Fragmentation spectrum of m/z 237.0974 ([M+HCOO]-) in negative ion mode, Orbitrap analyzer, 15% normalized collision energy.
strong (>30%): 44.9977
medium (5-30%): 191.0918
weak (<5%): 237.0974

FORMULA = C8H16O5
FRAGMENTS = 191.0918 C8H15O5-
NEUTRAL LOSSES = CH2O2 (formic acid from the adduct) to 191.0918
CLASS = Carbohydrates and carbohydrate conjugates
NAME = Pro-xylane
SMILES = CC(O)CC1OCC(O)C(O)C1O
